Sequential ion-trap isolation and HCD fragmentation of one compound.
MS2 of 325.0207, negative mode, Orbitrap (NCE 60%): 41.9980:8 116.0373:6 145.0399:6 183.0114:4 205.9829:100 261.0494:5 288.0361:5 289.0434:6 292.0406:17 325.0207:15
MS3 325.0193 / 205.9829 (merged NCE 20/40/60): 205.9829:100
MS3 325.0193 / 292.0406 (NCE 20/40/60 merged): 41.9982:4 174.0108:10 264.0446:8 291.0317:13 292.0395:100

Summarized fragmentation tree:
C17H10ClN2OS-, minus HS gives C17H9ClN2O-
Precursor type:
[M-H]-
What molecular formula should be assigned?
C17H11ClN2OS
Resolved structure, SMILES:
O=c1nc(Cc2csc3ccc(Cl)cc23)[nH]c2ccccc12
